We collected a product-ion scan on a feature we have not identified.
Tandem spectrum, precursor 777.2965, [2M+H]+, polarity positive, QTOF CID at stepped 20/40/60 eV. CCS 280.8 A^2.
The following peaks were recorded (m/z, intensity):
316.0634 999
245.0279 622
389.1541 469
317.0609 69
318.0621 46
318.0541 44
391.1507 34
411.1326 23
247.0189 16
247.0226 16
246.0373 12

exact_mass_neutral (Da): 388.1457
Can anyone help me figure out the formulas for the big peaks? 245.0279 C13H9O3S+
State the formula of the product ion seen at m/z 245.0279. C13H9O3S+
What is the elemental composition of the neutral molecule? C20H24N2O4S
From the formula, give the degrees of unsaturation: 10
Detected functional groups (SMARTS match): amide, benzene ring, thiophene
Enter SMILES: CN(CC(=O)NC(C)(C)C)C(=O)c1ccc(-c2ccc3c(c2)OCCO3)s1
What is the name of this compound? N-tert-butyl-2-{1-[5-(2,3-dihydro-1,4-benzodioxin-6-yl)thiophen-2-yl]-N-methylformamido}acetamide
